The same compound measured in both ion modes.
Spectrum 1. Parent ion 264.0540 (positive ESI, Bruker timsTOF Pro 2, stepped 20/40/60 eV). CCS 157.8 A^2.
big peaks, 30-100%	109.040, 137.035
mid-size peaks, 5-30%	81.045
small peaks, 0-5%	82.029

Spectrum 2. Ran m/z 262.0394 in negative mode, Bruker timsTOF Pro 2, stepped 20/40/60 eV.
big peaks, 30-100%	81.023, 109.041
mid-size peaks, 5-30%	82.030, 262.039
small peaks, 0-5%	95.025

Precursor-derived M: 263.0467 from 264.0540 as [M+H]+, 263.0467 from 262.0394 as [M-H]-.
What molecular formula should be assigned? C12H10ClN3O2. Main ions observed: from the [M+H]+ precursor, 137.035 C6H5N2O2+; 109.040 C5H5N2O+; 81.045 C4H5N2+. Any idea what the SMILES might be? O=C(Cn1ncccc1=O)Nc1cccc(Cl)c1.
